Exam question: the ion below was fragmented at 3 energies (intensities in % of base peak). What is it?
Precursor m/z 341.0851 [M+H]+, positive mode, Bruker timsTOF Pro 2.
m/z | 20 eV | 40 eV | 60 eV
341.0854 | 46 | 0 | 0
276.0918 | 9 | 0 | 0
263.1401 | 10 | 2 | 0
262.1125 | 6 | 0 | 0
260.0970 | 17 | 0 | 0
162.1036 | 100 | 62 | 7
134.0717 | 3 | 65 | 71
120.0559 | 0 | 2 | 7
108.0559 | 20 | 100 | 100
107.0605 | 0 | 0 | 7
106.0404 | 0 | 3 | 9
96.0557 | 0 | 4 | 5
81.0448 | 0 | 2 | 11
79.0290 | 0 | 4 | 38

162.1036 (C9H12N3+) is most intense at low collision energy but is overtaken by 108.0559 (C5H6N3+) at high collision energy.
{"fragments": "260.0970 C12H14N5S+, 162.1036 C9H12N3+, 134.0717 C7H8N3+, 108.0559 C5H6N3+, 81.0448 C4H5N2+, 79.0290 C4H3N2+", "formula": "C12H16N6O2S2", "smiles": "c1(NC2CCN(c3ncccn3)CC2)ncc(S(N)(=O)=O)s1", "name": "2-{[1-(pyrimidin-2-yl)piperidin-4-yl]amino}-1,3-thiazole-5-sulfonamide"}
